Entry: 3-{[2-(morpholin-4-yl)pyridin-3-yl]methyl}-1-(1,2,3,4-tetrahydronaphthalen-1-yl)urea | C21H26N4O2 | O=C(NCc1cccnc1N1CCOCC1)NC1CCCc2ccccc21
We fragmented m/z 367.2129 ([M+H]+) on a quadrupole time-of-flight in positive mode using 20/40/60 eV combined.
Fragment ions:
[177.1031,100] C10H13N2O+;[220.1092,90] C11H14N3O2+;[165.1030,67] C9H13N2O+;[131.0862,41] C10H11+;[367.2141,41] C21H27N4O2+;[121.0767,39] C7H9N2+;[149.0717,20] C8H9N2O+;[133.0769,15] C8H9N2+
Ion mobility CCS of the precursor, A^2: 193.4
